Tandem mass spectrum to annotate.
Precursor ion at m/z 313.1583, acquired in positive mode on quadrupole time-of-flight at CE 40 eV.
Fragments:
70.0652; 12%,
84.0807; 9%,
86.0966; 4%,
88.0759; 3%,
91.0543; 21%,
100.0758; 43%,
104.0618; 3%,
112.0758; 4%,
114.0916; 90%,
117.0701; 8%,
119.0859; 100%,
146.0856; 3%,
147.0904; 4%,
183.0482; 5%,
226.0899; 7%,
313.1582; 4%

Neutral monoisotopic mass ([M+H]+): 313.1583 - 1.0073 = 312.1510 Da
Accurate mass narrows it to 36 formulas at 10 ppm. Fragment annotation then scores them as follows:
C13H18F2N6O 0.0 ppm, 98%
C15H24N2O3S +0.8 ppm, 96%
C15H21FN2O4 +8.0 ppm, 94%
Fragment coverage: C15H24N2O3S equals C13H18F2N6O. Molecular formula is C15H24N2O3S (+0.8 ppm, RDBE 5).
Breaking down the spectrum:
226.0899 C11H16NO2S+, loss of morpholine (C4H9NO)
183.0482 C9H11O2S+, loss of C6H14N2O
119.0859 C9H11+, loss of C6H14N2O3S
117.0701 C9H9+, loss of C6H16N2O3S
114.0916 C6H12NO+, loss of C9H13NO2S
112.0758 C6H10NO+, loss of C9H15NO2S
100.0758 C5H10NO+, loss of C10H15NO2S; methylene-morpholinium
84.0807 C5H10N+, loss of C10H15NO3S
70.0652 C4H8N+, loss of C11H17NO3S
Fragment-to-structure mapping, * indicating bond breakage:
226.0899 *CCNS(=O)(=O)c1cc(C)c(C)cc1C
183.0482 *S(=O)(=O)c1cc(C)c(C)cc1C
119.0859 *c1cc(C)c(C)cc1C
117.0701 *c1cc(C)c(C)cc1C
Which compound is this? 2,4,5-trimethyl-N-[2-(morpholin-4-yl)ethyl]benzene-1-sulfonamide, C15H24N2O3S, SMILES c1c(C)c(C)cc(C)c1S(=O)(=O)NCCN1CCOCC1.
